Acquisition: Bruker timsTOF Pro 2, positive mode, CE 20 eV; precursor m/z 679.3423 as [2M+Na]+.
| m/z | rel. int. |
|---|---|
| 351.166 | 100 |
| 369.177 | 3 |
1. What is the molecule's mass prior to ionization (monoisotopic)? 328.1762
2. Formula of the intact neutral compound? C17H23F3N2O
